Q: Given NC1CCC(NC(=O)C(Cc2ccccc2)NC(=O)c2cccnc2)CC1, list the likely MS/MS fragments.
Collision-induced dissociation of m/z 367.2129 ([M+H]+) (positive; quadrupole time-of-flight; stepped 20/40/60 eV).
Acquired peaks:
intense (above 30% of base peak): 98.098, 106.030, 115.124, 225.103, 367.214
moderate (5-30%): 78.035, 81.071, 120.082, 253.098, 350.188
faint (below 5%): 79.055, 349.204
Collision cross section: 194.6
